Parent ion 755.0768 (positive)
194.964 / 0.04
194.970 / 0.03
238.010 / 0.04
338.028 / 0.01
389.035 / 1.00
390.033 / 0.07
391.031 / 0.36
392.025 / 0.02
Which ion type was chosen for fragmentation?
[2M+Na]+
Deduce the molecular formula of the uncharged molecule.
C16H15ClN2O4S
Instrument:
Bruker timsTOF Pro 2
Collision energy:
60 eV
CCS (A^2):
261.3
